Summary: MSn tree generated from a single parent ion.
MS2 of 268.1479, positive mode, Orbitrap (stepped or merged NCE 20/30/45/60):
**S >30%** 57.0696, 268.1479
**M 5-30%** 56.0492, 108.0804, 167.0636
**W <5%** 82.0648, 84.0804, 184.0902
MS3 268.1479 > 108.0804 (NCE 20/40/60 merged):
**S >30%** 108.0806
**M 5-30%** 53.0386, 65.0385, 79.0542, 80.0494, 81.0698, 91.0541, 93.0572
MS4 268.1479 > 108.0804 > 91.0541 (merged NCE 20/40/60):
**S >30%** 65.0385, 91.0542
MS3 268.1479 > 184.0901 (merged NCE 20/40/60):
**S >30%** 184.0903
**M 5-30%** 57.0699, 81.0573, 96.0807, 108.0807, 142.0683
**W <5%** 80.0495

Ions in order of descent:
C13H22N3OS+ -(C5H8O)-> C8H14N3S+
adduct: [M+H]+
formula: C13H21N3OS
smiles: CC(C)(C)C(=O)Nc1ncc(C2CCNCC2)s1
